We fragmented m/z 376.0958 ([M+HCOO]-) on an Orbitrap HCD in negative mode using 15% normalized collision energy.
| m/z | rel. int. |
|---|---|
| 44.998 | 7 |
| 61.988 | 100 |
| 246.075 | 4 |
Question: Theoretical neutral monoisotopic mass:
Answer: 331.0975
Question: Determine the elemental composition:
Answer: C18H18ClNO3
Question: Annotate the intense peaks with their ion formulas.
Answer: 44.998 CHO2-
